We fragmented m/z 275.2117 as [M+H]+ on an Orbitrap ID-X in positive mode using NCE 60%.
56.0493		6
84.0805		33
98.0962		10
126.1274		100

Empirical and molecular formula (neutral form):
C17H26N2O
Key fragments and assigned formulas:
126.1274 C8H16N+; 98.0962 C6H12N+; 84.0805 C5H10N+; 56.0493 C3H6N+
What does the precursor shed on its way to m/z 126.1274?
C9H11NO
Motif-indicating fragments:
84.0805 = tetrahydropyridinium (piperidine type)
Putative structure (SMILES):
CCCN1CCCCC1C(=O)Nc1c(C)cccc1C
Proposed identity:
Ropivacaine
